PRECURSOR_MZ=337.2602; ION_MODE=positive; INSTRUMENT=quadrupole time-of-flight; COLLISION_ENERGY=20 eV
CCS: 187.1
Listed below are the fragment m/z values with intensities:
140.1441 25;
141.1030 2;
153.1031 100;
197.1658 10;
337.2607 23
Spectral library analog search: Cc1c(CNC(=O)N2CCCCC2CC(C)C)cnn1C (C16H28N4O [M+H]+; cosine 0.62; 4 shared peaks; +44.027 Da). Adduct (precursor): [M+H]+. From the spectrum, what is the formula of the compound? C18H32N4O2. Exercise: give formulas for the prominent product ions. 197.1658 C11H21N2O+, 153.1031 C8H13N2O+, 140.1441 C9H18N+. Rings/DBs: 5. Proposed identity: N-[(3-ethyl-5-methoxy-1-methyl-1H-pyrazol-4-yl)methyl]-3-methyl-2-(piperidin-1-yl)butanamide. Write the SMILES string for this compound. CCc1nn(C)c(OC)c1CNC(=O)C(C(C)C)N1CCCCC1.
